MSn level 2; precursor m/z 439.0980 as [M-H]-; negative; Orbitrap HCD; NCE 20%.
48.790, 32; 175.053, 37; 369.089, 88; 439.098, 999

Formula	C17H23F3N2O4S2
Smiles	O=S(=O)(Cc1ccc(C(F)(F)F)cc1)NCC1CCN(S(=O)(=O)C2CC2)CC1
